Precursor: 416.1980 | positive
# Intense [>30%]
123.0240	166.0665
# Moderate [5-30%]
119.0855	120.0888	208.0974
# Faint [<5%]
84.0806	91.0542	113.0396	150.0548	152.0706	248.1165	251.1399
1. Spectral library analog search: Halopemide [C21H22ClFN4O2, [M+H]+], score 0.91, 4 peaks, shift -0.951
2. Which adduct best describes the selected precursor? [M+H]+
3. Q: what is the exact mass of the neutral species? 415.1907
4. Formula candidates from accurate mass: C22H26FN3O4 (0.0 ppm), C19H31Cl2N5O (+0.4 ppm), C16H30N7O2PS (-2.9 ppm), C12H27F2N9O3S (-4.4 ppm); 55 CHNOPSFCl formulas within 5 ppm
5. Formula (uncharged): C22H26FN3O4
6. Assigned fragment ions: 208.0974 C11H14NO3+, 166.0665 C9H9FNO+, 123.0240 C7H4FO+
7. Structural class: Organoheterocyclic compounds > Diazinanes > Piperazines
8. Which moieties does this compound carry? amide; alcohol; tertiary amine; aniline nitrogen; benzene ring; piperazine; aryl fluoride
9. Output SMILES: O=C(NCCN1CCN(c2cccc3c2OCC(CO)O3)CC1)c1ccc(F)cc1
10. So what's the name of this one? Flesinoxan
11. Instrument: Orbitrap ID-X
12. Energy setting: NCE 60
